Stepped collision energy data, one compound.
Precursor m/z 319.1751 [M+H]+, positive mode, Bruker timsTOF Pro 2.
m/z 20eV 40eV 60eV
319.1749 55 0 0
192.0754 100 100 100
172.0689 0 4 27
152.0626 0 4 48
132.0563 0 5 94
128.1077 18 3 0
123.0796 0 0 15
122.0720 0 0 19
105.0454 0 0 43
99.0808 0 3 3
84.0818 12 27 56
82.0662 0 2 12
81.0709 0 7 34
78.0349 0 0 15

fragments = 192.0754 C7H9F3N3+, 128.1077 C7H14NO+, 84.0818 C5H10N+, 82.0662 C5H8N+, 81.0709 C6H9+
formula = C14H21F3N4O
name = N-{[8-(trifluoromethyl)-5H,6H,7H,8H-[1,2,4]triazolo[4,3-a]pyridin-3-yl]methyl}oxepan-4-amine
smiles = FC(F)(F)C1CCCn2c(CNC3CCCOCC3)nnc21
